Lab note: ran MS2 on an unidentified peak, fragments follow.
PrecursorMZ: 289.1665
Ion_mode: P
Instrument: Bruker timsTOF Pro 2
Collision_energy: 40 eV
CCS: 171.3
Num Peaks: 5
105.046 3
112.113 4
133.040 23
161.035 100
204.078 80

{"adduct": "[M+H]+", "neutral_mass": "288.1586", "precursor_ion": "C15H21N4O2+", "fragments": "204.078 C10H10N3O2+; 161.035 C8H5N2O2+; 133.040 C7H5N2O+; 112.113 C7H14N+", "neutral_losses": "C5H11N (piperidine) to 204.078", "formula": "C15H20N4O2", "rdbe": "8", "groups": "amide, tertiary amine, benzene ring, piperidine", "smiles": "Nc1nc2cc(C(=O)NCCN3CCCCC3)ccc2o1"}
